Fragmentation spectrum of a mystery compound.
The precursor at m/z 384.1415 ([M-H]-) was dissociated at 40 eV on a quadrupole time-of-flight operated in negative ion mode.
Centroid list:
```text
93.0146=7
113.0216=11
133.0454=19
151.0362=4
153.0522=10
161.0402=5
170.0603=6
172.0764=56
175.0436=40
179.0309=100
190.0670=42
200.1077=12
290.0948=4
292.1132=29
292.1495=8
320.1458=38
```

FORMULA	C22H21F2NO3
SMILES	c1(F)ccc(F)c(C2CC2C(=O)N2CCC(C(=O)O)(c3ccccc3)CC2)c1
